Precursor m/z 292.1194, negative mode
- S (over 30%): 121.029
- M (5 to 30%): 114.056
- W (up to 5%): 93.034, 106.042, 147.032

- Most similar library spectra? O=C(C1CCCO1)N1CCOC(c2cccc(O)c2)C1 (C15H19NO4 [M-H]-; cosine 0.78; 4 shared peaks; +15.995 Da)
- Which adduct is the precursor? [M-H]-
- Uncharged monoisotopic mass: 293.1263
- MolecularFormula: C15H19NO5
- What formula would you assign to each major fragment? 121.029 C7H5O2-, 114.056 C5H8NO2-
- Which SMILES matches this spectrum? COc1cccc(OC)c1CC(=O)N1CCC(C(=O)O)C1
- Library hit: 1-[2-(2,6-dimethoxyphenyl)acetyl]pyrrolidine-3-carboxylic acid
- Instrument: Bruker timsTOF Pro 2
- CE: 60 eV
- CCS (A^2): 181.6
